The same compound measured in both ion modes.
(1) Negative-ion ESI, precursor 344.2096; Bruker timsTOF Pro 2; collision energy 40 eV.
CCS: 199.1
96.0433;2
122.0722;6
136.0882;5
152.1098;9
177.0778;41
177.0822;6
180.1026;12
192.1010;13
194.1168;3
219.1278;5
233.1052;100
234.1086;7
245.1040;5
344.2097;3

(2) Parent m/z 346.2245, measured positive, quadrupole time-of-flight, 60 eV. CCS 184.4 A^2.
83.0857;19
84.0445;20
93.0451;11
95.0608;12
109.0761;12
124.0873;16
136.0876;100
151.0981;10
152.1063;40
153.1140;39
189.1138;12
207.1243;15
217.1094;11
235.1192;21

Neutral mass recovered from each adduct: 345.2169 from 344.2096 as [M-H]-, 345.2172 from 346.2245 as [M+H]+.
- Which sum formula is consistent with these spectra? C18H27N5O2
- Assigned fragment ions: from the [M+H]+ precursor, 235.1192 C11H15N4O2+, 153.1140 C7H13N4+, 152.1063 C9H14NO+, 136.0876 C7H10N3+, 84.0445 C4H6NO+
- Annotated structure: CN(C)c1nccc(CNC(=O)C2CC(=O)N(C3CCCCC3)C2)n1
